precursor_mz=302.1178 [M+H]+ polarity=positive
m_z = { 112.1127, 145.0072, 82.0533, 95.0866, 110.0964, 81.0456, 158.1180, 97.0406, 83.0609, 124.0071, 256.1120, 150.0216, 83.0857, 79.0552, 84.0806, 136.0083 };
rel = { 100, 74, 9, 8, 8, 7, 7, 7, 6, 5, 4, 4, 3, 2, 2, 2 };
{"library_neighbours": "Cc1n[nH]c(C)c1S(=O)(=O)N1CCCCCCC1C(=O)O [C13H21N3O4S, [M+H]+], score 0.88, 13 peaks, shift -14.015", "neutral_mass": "301.1096", "formula": "C12H19N3O4S", "smiles": "Cc1[nH]ncc1S(=O)(=O)N1CCCCCCC1C(=O)O", "name": "1-[(5-methyl-1H-pyrazol-4-yl)sulfonyl]azocane-2-carboxylic acid", "instrument": "Bruker timsTOF Pro 2", "collision_energy": "40 eV", "ccs": "168.9"}
